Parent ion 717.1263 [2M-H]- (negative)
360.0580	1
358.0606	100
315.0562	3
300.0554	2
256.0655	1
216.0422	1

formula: C17H14ClN3O4
precursor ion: C34H27Cl2N6O8-
fragments: 358.0606 C17H13ClN3O4-
smiles: Cc1c(Cl)cccc1OCC(=O)Nc1cccc(-c2noc(=O)[nH]2)c1
instrument: Bruker timsTOF Pro 2
collision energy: 40 eV
ccs: 271.2
